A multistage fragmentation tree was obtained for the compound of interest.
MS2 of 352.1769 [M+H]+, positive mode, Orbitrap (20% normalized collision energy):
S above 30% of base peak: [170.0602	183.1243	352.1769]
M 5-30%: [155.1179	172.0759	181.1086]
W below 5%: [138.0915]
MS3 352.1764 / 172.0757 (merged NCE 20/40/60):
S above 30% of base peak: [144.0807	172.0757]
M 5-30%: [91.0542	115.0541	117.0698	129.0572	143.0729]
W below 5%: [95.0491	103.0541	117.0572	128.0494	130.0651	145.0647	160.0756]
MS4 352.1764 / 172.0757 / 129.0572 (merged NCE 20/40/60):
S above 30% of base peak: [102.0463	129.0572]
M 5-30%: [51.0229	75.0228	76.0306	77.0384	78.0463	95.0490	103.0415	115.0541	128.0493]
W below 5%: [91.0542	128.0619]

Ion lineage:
C19H22N5O2+, minus C8H12N4O gives C11H10NO+, minus C2H3O gives C9H7N+
Q: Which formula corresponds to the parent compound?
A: C19H21N5O2
Q: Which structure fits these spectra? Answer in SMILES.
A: c1ccc2c(C)c(C(=O)N3CCc4c(nnn4CCOC)C3)cnc2c1
Q: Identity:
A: 3-[1-(2-methoxyethyl)-1H,4H,5H,6H,7H-[1,2,3]triazolo[4,5-c]pyridine-5-carbonyl]-4-methylquinoline
